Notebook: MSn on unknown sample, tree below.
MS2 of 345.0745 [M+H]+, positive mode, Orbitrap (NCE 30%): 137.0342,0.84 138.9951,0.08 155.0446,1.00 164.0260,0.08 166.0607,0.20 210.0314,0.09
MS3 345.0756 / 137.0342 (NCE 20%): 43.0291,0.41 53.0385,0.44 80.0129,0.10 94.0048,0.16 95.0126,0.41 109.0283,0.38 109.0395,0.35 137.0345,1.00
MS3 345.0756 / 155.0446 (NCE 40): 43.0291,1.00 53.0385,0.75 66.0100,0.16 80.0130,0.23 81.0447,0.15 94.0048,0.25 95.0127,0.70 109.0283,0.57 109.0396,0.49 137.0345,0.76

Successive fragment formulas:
C16H14ClN4O3+, minus C10H9ClN2O gives C6H5N2O2+
Question: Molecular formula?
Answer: C16H13ClN4O3
Question: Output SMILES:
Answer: Cn1nc(C(=O)NCc2cc(-c3ccc(Cl)cc3)on2)ccc1=O
